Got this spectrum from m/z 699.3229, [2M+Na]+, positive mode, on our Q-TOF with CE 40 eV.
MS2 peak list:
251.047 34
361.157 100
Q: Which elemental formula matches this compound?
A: C17H26N2O3S
Q: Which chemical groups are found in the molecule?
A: ester, thioether, pyrimidine, long alkyl chain
Q: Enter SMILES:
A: CSc1nc(C)c(CCC(=O)OC2CCCCCCC2)c(=O)[nH]1
